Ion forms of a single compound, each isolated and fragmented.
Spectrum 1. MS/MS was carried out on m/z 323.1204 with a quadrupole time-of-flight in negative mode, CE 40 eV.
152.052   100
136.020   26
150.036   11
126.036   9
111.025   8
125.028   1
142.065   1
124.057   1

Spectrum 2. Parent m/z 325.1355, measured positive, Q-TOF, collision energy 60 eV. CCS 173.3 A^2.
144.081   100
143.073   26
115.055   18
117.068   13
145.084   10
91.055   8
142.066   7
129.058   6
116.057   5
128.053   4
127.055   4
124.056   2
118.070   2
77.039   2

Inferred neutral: 324.1277 from 323.1204 as [M-H]-, 324.1282 from 325.1355 as [M+H]+
Formula	C19H17FN2O2
Fragments	from the [M-H]- precursor, 152.052 C8H7FNO-, 150.036 C8H5FNO-, 136.020 C7H3FNO-, 126.036 C6H5FNO-, 111.025 C6H4FO-
Smiles	Cc1cccc2[nH]cc(CC(=O)N3CCOc4ccc(F)cc43)c12
